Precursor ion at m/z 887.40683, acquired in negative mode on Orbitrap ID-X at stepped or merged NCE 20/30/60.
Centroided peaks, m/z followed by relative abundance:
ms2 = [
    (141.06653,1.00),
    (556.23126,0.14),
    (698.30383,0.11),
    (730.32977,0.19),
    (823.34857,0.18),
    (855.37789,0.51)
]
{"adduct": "[M-H]-", "formula": "C49H54F2N8O6", "groups": "amide, methoxy, carbamate, benzene ring, piperidine, pyrrolidine, imidazole", "smiles": "COC(=O)NC(C(=O)N1CC2(CC2)CC1c1ncc(-c2ccc3c(c2)C(F)(F)c2cc(-c4ccc5nc(C6C7CCC(C7)N6C(=O)C(NC(=O)OC)C(C)C)[nH]c5c4)ccc2-3)[nH]1)C(C)C", "name": "Ledipasvir"}
